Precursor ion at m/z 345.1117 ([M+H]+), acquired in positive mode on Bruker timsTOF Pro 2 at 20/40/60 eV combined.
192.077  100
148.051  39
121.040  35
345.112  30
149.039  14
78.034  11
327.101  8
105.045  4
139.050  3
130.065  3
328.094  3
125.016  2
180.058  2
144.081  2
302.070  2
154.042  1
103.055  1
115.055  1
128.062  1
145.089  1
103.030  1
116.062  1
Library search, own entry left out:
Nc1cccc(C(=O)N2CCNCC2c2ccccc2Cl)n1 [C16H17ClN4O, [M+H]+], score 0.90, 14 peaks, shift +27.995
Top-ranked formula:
C17H17ClN4O2
SMILES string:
NC(=O)c1ccc(C(=O)N2CCNCC2c2ccccc2Cl)nc1
Which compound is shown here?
6-[2-(2-chlorophenyl)piperazine-1-carbonyl]pyridine-3-carboxamide
